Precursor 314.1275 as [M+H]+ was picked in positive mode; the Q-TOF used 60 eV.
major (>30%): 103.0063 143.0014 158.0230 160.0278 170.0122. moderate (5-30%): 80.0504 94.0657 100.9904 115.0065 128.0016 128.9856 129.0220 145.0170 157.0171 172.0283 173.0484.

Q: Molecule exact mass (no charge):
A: 313.1193
Q: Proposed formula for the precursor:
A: C14H21ClN3O3+
Q: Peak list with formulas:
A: 170.0122 C6H5ClN3O+, 160.0278 C5H7ClN3O+, 157.0171 C6H6ClN2O+, 143.0014 C5H4ClN2O+, 128.9856 C4H2ClN2O+, 128.0016 C4H3ClN3+, 103.0063 C3H4ClN2+, 80.0504 C5H6N+
Q: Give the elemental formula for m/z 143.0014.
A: C5H4ClN2O+
Q: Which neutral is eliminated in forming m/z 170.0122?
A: C8H16O2
Q: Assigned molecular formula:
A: C14H20ClN3O3
Q: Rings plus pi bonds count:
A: 6
Q: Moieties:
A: methoxy, aniline nitrogen, morpholine, pyrimidine, aryl chloride
Q: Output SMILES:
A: COc1ncc(Cl)c(N2CC(C)OC3(CCCOC3)C2)n1
Q: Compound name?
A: 4-(5-chloro-2-methoxypyrimidin-4-yl)-2-methyl-1,8-dioxa-4-azaspiro[5.5]undecane
